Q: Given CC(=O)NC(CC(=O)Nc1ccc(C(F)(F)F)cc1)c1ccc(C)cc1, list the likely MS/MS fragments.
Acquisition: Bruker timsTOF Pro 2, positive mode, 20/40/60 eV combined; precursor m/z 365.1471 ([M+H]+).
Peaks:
91.055 = 14 "C7H7+"
117.070 = 20 "C9H9+"
119.086 = 51 "C9H11+"
120.082 = 84
145.026 = 27 "C7H4F3+"
145.065 = 63 "C10H9O+"
162.092 = 79 "C10H12NO+"
172.037 = 22 "C8H5F3N+"
188.032 = 12 "C8H5F3NO+"
204.102 = 30 "C12H14NO2+"
264.100 = 100 "C15H13F3N+"
306.110 = 14 "C17H15F3NO+"
